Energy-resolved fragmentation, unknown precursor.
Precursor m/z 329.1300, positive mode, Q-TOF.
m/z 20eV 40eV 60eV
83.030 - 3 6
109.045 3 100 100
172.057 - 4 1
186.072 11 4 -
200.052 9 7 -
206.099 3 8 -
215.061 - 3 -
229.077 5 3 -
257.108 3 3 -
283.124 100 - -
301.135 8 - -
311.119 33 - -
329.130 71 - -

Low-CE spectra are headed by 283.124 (C17H16FN2O+); high-CE spectra are headed by 109.045 (C7H6F+).
ADDUCT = [M+H]+
FRAGMENTS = 311.119 C18H16FN2O2+; 283.124 C17H16FN2O+; 186.072 C12H9FN+; 109.045 C7H6F+
FORMULA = C18H17FN2O3
SMILES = O=C(O)c1cc(C(=O)N(Cc2ccccc2F)CC2CC2)ccn1
